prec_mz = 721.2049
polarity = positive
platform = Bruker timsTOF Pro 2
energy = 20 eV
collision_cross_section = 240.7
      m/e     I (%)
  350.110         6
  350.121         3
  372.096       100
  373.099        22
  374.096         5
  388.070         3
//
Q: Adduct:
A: [2M+Na]+
Q: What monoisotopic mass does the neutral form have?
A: 349.1072
Q: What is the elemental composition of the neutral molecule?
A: C14H18F3N3O2S
